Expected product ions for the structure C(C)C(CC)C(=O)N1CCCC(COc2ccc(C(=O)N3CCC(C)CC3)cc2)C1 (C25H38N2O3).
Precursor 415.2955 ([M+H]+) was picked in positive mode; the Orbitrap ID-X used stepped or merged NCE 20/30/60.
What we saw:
- > 30 %: 196.1694 [C12H22NO+], 98.0964 [C6H12N+], 415.2955 [C25H39N2O3+]
- 5–30 %: 317.2223 [C19H29N2O2+], 71.0854 [C5H11+], 334.2012, 316.1906 [C19H26NO3+], 44.0495 [C2H6N+], 220.1339 [C13H18NO2+]
- ≤ 5 %: 121.0285 [C7H5O2+], 43.0543 [C3H7+], 218.1177 [C13H16NO2+], 100.1121 [C6H14N+]
